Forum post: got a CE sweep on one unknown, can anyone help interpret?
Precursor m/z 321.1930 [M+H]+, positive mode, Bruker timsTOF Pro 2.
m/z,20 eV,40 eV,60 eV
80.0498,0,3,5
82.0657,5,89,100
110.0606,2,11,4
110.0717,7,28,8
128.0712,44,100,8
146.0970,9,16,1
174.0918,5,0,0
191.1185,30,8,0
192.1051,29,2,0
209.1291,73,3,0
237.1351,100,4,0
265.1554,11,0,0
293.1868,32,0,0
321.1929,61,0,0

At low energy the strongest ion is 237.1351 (C11H17N4O2+), but at high energy 82.0657 (C5H8N+) outgrows it.
formula: C16H24N4O3
smiles: CC(C)CC(=O)NC1CC(C(=O)O)CC1n1cc(C2CC2)nn1
